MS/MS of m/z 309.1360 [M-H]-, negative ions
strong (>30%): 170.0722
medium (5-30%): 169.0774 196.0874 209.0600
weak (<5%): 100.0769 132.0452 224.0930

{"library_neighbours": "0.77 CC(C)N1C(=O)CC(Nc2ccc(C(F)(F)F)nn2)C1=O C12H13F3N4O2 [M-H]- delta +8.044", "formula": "C17H18N4O2", "fragments": "196.0874 C12H10N3-, 170.0722 C10H8N3-, 169.0774 C11H9N2-", "rdbe": "11", "smiles": "CC(C)N1C(=O)CC(Nc2ccnc(-c3ccccc3)n2)C1=O", "instrument": "Bruker timsTOF Pro 2", "collision_energy": "40 eV", "ccs": "186.6"}
